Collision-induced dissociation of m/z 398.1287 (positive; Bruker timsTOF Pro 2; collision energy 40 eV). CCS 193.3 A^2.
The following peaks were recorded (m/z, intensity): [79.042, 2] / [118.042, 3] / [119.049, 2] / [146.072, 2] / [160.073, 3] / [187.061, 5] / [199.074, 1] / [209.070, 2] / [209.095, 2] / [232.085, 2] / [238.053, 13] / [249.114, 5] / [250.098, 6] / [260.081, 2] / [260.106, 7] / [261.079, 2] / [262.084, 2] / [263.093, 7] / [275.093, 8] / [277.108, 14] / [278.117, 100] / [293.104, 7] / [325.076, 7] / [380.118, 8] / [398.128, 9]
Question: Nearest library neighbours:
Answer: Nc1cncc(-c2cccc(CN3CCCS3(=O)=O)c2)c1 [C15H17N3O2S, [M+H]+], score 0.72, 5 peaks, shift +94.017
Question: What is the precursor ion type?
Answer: [M+H]+
Question: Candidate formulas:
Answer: C11H21ClFN9O2S (+0.7 ppm), C19H19N5O3S (+1.4 ppm), C21H20ClF4N (-1.6 ppm), C21H17F2N3O3 (-6.0 ppm); 151 CHNOPSFCl formulas within 10 ppm
Question: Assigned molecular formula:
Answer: C19H19N5O3S
Question: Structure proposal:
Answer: Cc1ccc(S(=O)(=O)NC2CC2)cc1C(=O)Nc1ccn(-c2ccncc2)n1
